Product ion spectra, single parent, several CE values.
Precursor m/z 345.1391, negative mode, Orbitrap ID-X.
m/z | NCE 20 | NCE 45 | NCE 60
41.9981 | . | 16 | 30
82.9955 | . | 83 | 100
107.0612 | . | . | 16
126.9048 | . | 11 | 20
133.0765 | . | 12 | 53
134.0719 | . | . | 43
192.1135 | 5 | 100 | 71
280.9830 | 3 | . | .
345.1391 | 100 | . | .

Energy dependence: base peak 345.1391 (C17H21N4O2S-) at low CE -> 82.9955 (C4H3S-) at high CE.
Adduct: [M-H]-
Formula: C17H22N4O2S
Smiles: O=C(CN1CCc2[nH]cnc2C12CCOCC2)NCc1cccs1
